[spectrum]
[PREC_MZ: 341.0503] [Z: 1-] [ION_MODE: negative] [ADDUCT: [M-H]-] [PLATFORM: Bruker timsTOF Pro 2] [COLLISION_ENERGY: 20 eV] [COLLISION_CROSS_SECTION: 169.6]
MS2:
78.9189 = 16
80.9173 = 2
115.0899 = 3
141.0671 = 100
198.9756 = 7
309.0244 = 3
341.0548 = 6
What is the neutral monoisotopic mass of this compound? 342.0579. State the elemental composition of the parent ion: C14H18BrN2O3-. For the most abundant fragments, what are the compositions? 141.0671 C6H9N2O2-; 78.9189 Br-. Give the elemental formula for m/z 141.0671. C6H9N2O2-. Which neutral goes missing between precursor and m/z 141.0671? C8H9BrO. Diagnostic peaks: 78.9189 = bromide. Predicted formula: C14H19BrN2O3. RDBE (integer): 6. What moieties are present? amide, methoxy, benzene ring, aryl bromide. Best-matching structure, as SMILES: COc1ccc(Br)cc1CC(=O)NC(C(N)=O)C(C)C.
